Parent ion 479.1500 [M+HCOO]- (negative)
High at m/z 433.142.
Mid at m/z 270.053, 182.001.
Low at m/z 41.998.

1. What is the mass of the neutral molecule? 434.1521
2. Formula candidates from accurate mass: C19H26ClF3N4S (-0.2 ppm), C21H24ClFN4O3 (-0.7 ppm), C15H25F3N2O9 (+1.3 ppm); 111 CHNOPSFCl formulas within 5 ppm
3. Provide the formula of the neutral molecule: C21H24ClFN4O3
4. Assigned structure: CC1CN(Cc2ccc(F)cc2)CCN1C(=O)COc1ccc(Cl)cc1NC(N)=O
5. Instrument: Orbitrap ID-X
6. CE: 15% (normalized)
